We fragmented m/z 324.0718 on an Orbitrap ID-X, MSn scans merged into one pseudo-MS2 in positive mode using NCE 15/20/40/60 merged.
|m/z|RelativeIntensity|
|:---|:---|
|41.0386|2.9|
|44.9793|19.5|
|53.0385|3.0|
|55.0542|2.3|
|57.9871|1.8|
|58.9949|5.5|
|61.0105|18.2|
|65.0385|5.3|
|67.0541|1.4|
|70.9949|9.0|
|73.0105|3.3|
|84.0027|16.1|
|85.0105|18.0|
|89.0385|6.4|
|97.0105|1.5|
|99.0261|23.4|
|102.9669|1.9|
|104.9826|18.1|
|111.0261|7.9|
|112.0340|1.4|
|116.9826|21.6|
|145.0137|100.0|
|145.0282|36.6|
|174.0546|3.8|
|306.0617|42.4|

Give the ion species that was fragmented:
[M+H]+
Based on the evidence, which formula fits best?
C15H17NO3S2
What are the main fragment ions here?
306.0617 C15H16NO2S2+, 145.0282 C9H5O2+, 145.0137 C6H9S2+, 116.9826 C4H5S2+, 99.0261 C5H7S+
Give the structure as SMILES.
O=C(NCC1(O)CSCCSC1)c1cc2ccccc2o1
